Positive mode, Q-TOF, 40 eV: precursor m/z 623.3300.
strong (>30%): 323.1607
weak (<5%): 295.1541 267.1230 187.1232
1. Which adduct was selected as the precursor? [2M+Na]+
2. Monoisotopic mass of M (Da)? 300.1699
3. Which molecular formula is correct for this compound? C15H20N6O
4. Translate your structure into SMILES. C(C1CCCN1C(=O)Cc1ccn[nH]1)n1cc(C2CC2)nn1
